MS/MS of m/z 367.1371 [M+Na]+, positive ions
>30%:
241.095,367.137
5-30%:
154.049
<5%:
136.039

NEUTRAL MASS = 344.1485
FORMULA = C17H20N4O4
FRAGMENTS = 241.095 C12H14N2NaO2+
SMILES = c1(OC)nccnc1OC1CCCN(C(=O)c2cccn(C)c2=O)C1
INSTRUMENT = Orbitrap ID-X
COLLISION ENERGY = stepped or merged NCE 20/45/60
